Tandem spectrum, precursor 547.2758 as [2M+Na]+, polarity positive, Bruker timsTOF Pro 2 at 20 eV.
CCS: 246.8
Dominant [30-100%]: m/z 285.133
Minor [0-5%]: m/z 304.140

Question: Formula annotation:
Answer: C13H18N4O2
Question: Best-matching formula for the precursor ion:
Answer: C26H36N8NaO4+
